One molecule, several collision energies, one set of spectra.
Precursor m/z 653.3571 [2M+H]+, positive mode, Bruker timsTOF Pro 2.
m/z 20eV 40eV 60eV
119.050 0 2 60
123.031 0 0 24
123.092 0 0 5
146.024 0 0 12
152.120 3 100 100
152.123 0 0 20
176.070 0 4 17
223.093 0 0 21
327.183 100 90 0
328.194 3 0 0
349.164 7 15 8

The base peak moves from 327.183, C18H23N4O2+, at the lowest energy to 152.120, C8H14N3+, at the highest.
Fragments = 327.183 C18H23N4O2+; 176.070 C10H10NO2+; 152.120 C8H14N3+; 119.050 C8H7O+
Formula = C18H22N4O2
Smiles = Cc1ccccc1C(=O)NCC(=O)N1CCCC(c2ccn[nH]2)C1
